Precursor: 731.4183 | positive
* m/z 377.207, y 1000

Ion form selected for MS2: [2M+Na]+. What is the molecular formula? C18H30N2O5. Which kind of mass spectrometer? Bruker timsTOF Pro 2. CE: 60 eV. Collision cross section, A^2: 278.2.
